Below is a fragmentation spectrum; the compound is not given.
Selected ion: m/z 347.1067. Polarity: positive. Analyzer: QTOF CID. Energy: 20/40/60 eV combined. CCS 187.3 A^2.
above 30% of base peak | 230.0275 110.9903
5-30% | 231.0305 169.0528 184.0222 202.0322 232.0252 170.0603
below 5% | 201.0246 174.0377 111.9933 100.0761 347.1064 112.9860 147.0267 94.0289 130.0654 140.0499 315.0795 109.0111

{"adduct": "[M+H]+", "neutral_mass": "346.0987", "precursor_ion": "C17H19N2O4S+", "formula": "C17H18N2O4S", "rdbe": "10", "smiles": "c1ccc(C(=O)Nc2cccc(C(=O)NCCCC(=O)OC)c2)s1"}
